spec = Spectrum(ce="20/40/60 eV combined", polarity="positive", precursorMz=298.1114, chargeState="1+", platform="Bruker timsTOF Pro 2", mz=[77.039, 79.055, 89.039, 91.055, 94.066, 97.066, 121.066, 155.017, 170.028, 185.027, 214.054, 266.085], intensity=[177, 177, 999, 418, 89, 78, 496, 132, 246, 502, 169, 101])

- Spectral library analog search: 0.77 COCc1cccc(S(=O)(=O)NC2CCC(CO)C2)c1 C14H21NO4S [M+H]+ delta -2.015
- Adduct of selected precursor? [M+H]+
- Possible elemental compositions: C14H19NO4S (+2.2 ppm), C16H21Cl2N (-3.3 ppm), C9H17ClF5N3 (+3.4 ppm), C15H12FN5O (+5.2 ppm); 30 CHNOPSFCl formulas within 10 ppm
- What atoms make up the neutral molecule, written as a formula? C14H19NO4S
- Give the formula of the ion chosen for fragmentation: C14H20NO4S+
- Structure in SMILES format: COCc1cccc(S(=O)(=O)N2CC3C(CO)C3C2)c1
